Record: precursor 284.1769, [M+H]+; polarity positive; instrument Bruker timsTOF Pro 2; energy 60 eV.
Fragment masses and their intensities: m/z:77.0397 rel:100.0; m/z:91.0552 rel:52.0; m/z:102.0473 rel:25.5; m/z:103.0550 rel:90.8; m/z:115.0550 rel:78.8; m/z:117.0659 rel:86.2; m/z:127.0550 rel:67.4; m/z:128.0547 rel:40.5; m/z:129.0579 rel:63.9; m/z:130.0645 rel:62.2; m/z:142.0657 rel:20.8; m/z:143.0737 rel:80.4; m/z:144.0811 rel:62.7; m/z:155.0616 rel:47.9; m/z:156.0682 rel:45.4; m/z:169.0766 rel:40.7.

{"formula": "C17H21N3O", "smiles": "CC(NC(=O)CCC1CC1)c1cccc(-n2cccn2)c1"}
